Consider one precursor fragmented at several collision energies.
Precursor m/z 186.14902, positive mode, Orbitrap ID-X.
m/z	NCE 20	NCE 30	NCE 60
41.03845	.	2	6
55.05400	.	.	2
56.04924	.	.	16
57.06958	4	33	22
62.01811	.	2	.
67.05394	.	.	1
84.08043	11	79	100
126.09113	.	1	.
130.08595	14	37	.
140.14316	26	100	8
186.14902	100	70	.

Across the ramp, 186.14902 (C10H20NO2+) is the base peak at the low end and 84.08043 (C5H10N+) at the high end.
1. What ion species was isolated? [M+H]+
2. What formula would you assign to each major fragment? 140.14316 C9H18N+, 130.08595 C6H12NO2+, 84.08043 C5H10N+, 57.06958 C4H9+, 56.04924 C3H6N+
3. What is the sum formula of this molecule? C10H19NO2
4. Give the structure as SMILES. CC(C)CN1CCCCC1C(=O)O
